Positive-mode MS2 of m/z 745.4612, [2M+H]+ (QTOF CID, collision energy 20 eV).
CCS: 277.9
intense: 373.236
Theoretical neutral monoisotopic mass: 372.2274
Chemical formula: C19H28N6O2
Fragment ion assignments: 373.236 C19H29N6O2+
